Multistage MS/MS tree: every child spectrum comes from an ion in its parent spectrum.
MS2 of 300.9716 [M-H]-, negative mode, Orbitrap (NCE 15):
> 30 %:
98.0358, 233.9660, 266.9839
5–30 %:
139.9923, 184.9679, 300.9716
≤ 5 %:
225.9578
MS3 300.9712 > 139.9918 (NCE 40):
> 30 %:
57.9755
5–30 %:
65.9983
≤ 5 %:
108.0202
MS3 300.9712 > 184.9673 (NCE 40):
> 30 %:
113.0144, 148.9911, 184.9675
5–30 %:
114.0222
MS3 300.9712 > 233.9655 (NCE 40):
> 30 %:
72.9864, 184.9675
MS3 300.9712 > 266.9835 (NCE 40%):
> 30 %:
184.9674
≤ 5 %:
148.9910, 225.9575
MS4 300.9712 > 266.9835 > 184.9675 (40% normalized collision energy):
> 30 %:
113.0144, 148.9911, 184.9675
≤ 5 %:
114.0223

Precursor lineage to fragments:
C10H7Cl2N4OS- -(C6H5Cl2N)-> C4H2N3OS-
C10H7Cl2N4OS- -(C3HNO)-> C7H6Cl2N3S-
C10H7Cl2N4OS- -(H2S)-> C10H5Cl2N4O-
Provide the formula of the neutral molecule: C10H8Cl2N4OS. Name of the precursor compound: iKIX1. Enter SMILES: c1cc(NC(=S)NNC(=O)CC#N)cc(Cl)c1Cl.
